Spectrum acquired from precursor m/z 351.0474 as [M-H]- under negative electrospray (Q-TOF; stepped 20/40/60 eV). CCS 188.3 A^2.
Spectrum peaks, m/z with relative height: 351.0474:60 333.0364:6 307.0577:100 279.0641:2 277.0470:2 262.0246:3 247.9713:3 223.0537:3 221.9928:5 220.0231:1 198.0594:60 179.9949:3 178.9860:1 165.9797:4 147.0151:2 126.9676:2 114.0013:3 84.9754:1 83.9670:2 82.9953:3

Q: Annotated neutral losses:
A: H2O (water) to 333.0364; CO2 (carbon dioxide) to 307.0577
Q: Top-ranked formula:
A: C15H16N2O4S2
Q: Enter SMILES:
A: O=C(O)CN(C(=O)c1csc(-c2cccs2)n1)C1CCOCC1
